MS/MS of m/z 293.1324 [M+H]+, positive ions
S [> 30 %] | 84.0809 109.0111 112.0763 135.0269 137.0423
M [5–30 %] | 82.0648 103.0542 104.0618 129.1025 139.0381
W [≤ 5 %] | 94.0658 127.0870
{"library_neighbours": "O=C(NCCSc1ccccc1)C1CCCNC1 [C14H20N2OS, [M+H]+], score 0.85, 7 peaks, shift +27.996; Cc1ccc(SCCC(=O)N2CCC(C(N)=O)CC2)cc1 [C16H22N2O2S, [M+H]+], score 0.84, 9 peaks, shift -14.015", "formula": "C15H20N2O2S", "fragments": "137.0423 C8H9S+; 112.0763 C6H10NO+; 109.0111 C6H5S+", "name": "1-[2-(phenylsulfanyl)propanoyl]piperidine-4-carboxamide", "smiles": "CC(Sc1ccccc1)C(=O)N1CCC(C(N)=O)CC1", "instrument": "Bruker timsTOF Pro 2", "collision_energy": "40 eV", "ccs": "163.7"}
